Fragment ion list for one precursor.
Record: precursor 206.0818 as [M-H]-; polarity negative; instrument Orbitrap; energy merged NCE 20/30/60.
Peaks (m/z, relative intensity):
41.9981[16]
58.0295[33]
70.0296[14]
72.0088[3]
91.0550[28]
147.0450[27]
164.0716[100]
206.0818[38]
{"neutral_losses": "C2H2O (ketene) to 164.0716", "formula": "C11H13NO3", "smiles": "CC(=O)NC(Cc1ccccc1)C(=O)O", "name": "N-Acetyl-L-phenylalanine"}
